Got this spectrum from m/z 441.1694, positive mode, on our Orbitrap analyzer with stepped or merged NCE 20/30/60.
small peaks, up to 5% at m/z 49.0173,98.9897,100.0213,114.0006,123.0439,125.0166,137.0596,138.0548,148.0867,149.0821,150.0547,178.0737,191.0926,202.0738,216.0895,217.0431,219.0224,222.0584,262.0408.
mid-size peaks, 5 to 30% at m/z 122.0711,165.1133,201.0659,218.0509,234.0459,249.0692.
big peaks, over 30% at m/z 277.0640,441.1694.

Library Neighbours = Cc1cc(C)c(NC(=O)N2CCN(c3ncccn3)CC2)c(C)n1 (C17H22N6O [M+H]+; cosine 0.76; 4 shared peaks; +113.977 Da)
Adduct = [M+H]+
Candidate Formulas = C18H34Cl2F3O2P (-1.0 ppm), C21H24N6O3S (-2.1 ppm), C23H27F3O3S (-2.7 ppm), C16H28N2O12 (-4.8 ppm), C17H33Cl2F3N2OS (-4.9 ppm); 117 CHNOPSFCl formulas within 5 ppm
Formula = C21H24N6O3S
Fragments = 277.0640 C13H13N2O3S+, 249.0692 C12H13N2O2S+, 218.0509 C11H10N2OS+, 165.1133 C8H13N4+, 122.0711 C6H8N3+
Smiles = COc1ccc(OC)c(Nc2nc(CC(=O)N3CCN(c4ncccn4)CC3)cs2)c1
